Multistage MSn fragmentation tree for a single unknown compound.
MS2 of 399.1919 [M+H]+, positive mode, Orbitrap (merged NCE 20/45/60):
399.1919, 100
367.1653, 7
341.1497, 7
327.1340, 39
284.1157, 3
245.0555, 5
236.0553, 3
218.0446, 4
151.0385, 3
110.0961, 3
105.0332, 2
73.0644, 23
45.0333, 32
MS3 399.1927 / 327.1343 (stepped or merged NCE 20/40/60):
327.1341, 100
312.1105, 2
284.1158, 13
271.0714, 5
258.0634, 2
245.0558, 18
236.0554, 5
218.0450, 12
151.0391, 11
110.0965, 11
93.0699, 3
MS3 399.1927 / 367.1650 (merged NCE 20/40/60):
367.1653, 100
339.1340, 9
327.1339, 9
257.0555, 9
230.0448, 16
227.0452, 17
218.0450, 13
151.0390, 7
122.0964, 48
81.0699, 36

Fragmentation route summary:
C22H27N2O5+, minus C4H8O gives C18H19N2O4+
C22H27N2O5+, minus CH4O gives C21H23N2O4+
formula	C22H26N2O5
smiles	n1(CCCOC)c(C2CCCCC2)nc2oc3cc(OC)ccc3c(=O)c2c1=O
